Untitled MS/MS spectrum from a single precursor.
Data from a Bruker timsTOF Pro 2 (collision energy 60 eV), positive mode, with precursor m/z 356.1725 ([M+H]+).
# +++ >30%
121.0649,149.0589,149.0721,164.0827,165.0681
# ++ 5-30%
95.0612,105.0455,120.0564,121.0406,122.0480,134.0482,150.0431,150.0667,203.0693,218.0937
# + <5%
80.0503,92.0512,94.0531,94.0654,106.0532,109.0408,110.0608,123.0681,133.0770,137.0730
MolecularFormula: C18H21N5O3
Compound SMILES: COc1cc(-c2noc(C3CCCOC3c3ccnn3C)n2)cnc1C
